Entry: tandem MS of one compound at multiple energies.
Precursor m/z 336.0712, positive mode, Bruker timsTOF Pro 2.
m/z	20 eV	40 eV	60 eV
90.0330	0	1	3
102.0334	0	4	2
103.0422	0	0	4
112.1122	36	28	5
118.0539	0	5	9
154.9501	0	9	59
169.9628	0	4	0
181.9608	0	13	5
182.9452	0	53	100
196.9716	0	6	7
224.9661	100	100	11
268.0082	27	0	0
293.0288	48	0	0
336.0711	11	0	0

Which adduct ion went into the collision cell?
[M+H]+
What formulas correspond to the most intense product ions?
293.0288 C13H14BrN2O+, 268.0082 C10H11BrN3O+, 224.9661 C8H6BrN2O+, 154.9501 C6H4Br+, 112.1122 C7H14N+
Formula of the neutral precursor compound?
C15H18BrN3O
Structure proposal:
CC(C1CC1)N(C)Cc1nnc(-c2ccccc2Br)o1
